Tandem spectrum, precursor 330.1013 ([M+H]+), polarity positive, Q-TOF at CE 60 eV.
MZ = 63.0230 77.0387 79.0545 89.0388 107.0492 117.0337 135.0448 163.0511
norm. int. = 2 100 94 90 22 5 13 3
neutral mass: 329.0933
precursor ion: C14H20NO6S+
fragments: 89.0388 C7H5+, 79.0545 C6H7+, 77.0387 C6H5+
formula: C14H19NO6S
rdbe: 6
smiles: CN(CC1COCCO1)S(=O)(=O)c1ccc(CC(=O)O)cc1
